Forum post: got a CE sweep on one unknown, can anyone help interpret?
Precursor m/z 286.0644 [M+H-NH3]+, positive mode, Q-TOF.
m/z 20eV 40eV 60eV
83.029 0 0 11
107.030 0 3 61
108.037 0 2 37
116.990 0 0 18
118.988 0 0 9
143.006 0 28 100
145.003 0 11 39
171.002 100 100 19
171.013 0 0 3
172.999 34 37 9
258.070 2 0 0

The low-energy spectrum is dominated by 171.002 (C8H5ClFO+), the high-energy spectrum by 143.006 (C7H5ClF+).
What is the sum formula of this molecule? C13H16ClFN2O3
What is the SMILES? COCCN(CC(N)=O)C(=O)c1cc(C)c(F)cc1Cl
